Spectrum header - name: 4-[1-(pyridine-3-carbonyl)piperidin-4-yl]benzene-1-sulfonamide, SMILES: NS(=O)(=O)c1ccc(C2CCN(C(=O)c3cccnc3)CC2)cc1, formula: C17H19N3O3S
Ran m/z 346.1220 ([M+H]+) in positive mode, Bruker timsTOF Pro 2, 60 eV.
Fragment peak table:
108.0454;1.00 C6H6NO+
128.0631;0.78 C10H8+
106.0297;0.74 C6H4NO+
78.0345;0.56 C5H4N+
80.0504;0.49 C5H6N+
264.1266;0.27 C17H16N2O+
115.0554;0.21 C9H7+
127.0553;0.17
161.0720;0.11 C9H9N2O+
167.0742;0.10
91.0546;0.09 C7H7+
168.0794;0.09
141.0708;0.08 C11H9+
154.0660;0.07
180.0817;0.06
182.0612;0.05
206.0973;0.05
117.0708;0.04 C9H9+
194.0969;0.04
159.0565;0.04 C9H7N2O+
Ion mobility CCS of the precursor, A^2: 171.2
